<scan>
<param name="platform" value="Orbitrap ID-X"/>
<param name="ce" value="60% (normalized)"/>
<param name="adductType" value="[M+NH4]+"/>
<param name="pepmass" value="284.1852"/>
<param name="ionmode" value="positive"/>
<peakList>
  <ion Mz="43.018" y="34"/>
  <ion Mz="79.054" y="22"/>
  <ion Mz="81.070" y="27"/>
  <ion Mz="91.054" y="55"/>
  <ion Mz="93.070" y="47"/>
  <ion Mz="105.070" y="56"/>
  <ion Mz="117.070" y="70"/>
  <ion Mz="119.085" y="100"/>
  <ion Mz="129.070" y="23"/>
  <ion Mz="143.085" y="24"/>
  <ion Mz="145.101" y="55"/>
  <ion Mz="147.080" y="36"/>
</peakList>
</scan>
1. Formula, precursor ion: C15H26NO4+
2. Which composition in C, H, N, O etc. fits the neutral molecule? C15H22O4
3. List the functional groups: carboxylic acid, ketone, alcohol
4. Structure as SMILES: C=C(C(=O)O)C1CCC2(C)CCC(O)C2(C(C)=O)C1
5. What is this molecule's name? Cyperanic acid
